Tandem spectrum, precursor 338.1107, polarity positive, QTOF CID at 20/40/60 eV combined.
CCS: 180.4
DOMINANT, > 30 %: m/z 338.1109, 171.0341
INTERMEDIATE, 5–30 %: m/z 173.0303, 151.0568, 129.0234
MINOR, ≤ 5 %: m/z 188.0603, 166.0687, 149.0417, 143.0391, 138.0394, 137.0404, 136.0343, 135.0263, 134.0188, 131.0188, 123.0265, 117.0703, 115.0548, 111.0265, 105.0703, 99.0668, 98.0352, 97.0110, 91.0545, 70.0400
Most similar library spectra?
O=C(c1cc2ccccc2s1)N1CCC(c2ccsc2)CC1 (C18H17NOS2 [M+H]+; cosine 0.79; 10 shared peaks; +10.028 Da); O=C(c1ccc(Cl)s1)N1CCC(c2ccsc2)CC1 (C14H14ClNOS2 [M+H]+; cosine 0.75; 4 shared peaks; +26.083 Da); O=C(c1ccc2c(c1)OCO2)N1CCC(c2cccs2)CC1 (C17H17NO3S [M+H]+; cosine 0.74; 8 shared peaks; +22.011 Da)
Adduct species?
[M+H]+
Q: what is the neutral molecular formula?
C14H19N5OS2
Elucidated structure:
CCC1c2ccsc2CCN1C(=O)CSc1nnc(N)n1C
